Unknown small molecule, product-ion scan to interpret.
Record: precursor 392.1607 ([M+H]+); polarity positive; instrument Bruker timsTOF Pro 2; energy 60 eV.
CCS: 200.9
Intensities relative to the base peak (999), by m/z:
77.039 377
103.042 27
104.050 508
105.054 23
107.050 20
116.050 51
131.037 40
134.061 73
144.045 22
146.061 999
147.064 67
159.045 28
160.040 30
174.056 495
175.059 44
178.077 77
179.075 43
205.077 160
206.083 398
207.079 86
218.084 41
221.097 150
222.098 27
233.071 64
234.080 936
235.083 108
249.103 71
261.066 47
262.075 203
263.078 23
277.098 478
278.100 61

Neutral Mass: 391.1532
Fragments: 277.098 C17H13N2O2+; 262.075 C16H10N2O2+; 77.039 C6H5+
Formula: C22H21N3O4
Groups: carboxylic acid, amide, methoxy, benzene ring, pyrrolidine, pyrazole
Smiles: C1C(C(=O)O)CCN1C(=O)c1cn(-c2ccccc2)nc1-c1ccc(OC)cc1
